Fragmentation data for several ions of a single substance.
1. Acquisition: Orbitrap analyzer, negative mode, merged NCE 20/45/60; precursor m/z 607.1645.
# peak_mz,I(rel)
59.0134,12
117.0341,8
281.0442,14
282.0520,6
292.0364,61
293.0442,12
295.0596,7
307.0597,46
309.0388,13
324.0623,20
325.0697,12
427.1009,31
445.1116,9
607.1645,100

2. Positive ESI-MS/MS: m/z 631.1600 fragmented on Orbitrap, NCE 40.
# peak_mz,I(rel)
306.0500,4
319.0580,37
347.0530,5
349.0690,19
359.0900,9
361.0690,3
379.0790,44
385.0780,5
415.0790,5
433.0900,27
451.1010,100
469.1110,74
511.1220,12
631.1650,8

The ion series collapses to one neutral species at 608.1718 from 607.1645 as [M-H]-; 608.1708 from 631.1600 as [M+Na]+.
Q: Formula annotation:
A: C28H32O15
Q: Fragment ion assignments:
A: from the [M+Na]+ precursor, 469.1110 C22H22NaO10+, 451.1010 C22H20NaO9+, 433.0900 C22H18NaO8+, 379.0790 C19H16NaO7+, 319.0580 C17H12NaO5+
Q: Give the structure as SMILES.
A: COc1cc2oc(-c3ccc(O)cc3)cc(=O)c2c(O)c1C1OC(CO)C(O)C(O)C1OC1OC(CO)C(O)C(O)C1O
Q: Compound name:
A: Spinosin
Q: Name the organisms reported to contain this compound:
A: Ziziphus jujuba, Ziziphus spina-christi
